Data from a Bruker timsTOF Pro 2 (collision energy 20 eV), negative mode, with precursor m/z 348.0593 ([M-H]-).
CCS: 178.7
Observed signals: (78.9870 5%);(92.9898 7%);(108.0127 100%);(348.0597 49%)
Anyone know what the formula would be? C13H17ClFN3O3S
Structure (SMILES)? CNS(=O)(=O)CC(=O)NC1CCN(c2ccc(F)c(Cl)c2)C1
